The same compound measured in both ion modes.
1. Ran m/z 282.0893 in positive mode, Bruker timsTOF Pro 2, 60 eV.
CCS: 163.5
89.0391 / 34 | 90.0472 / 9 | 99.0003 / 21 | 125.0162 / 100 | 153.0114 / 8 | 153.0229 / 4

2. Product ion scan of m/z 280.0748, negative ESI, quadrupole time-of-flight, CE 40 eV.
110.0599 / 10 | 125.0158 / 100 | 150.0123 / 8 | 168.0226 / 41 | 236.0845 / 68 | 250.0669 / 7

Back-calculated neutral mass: 281.0820 from 282.0893 as [M+H]+, 281.0821 from 280.0748 as [M-H]-.
Elemental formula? C14H16ClNO3. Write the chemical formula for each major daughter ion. from the [M-H]- precursor, 236.0845 C13H15ClNO-, 168.0226 C8H7ClNO-, 150.0123 C8H5ClN-, 125.0158 C7H6Cl-, 110.0599 C6H8NO-. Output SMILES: c1(C)ccc(C(=O)N2CCC(C)(C(=O)O)C2)cc1Cl. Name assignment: 1-(3-chloro-4-methylbenzoyl)-3-methylpyrrolidine-3-carboxylic acid.
